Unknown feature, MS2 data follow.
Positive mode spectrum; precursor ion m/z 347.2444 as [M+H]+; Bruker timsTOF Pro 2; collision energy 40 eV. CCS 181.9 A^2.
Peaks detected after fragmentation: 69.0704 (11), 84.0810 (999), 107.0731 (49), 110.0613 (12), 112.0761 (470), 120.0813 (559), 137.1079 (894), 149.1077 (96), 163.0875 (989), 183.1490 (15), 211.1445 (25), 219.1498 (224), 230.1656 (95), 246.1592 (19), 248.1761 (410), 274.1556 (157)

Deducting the [M+H]+ adduct from the precursor gives 347.2444 - 1.0073 = 346.2371 Da.
Against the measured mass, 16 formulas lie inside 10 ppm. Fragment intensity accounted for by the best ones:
C19H30N4O2 +0.7 ppm, 99%
C14H31ClN8 +3.2 ppm, 75%
C12H27FN10O +5.2 ppm, 76%
C17H29F3N4 +7.8 ppm, 60%
C15H26N10 +8.5 ppm, 63%
C19H30N4O2 accounts for the largest share of fragment intensity and is selected (+0.7 ppm, RDBE 7).
With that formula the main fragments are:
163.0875 C9H11N2O+, loss of C10H20N2O
137.1079 C8H13N2+, loss of C11H18N2O2
120.0813 C8H10N+, loss of C11H21N3O2
112.0761 C6H10NO+, loss of C13H21N3O
84.0810 C5H10N+, loss of C14H21N3O2; tetrahydropyridinium (piperidine type)
Which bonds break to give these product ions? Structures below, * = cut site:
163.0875 *C(=O)NCCc1ccc(C)nc1
137.1079 *NCCc1ccc(C)nc1
120.0813 *CCc1ccc(C)nc1
84.0810 *C1CCCN(*)C1
Final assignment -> N1-(2-methylpropyl)-N3-[2-(6-methylpyridin-3-yl)ethyl]piperidine-1,3-dicarboxamide, C19H30N4O2, Cc1ccc(CCNC(=O)C2CCCN(C(=O)NCC(C)C)C2)cn1
